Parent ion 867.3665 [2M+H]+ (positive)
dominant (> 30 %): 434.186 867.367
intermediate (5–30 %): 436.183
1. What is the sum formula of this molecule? C20H27N5O4S
2. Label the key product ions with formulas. 434.186 C20H28N5O4S+
3. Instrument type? Bruker timsTOF Pro 2
4. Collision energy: 20 eV
5. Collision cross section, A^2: 283.1
